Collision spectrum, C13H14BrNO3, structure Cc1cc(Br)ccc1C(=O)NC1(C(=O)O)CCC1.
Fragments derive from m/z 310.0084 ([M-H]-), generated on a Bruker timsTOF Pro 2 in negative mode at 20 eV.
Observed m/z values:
310.008  100 "C13H13BrNO3-"; 237.987  42 "C10H9BrNO-"; 266.018  28 "C12H13BrNO-"; 281.976  18 "C11H9BrNO3-"; 168.965  10 "C7H6Br-"; 78.918  9 "Br-"; 186.093  7 "C12H12NO-"
Ion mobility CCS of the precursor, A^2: 235.4
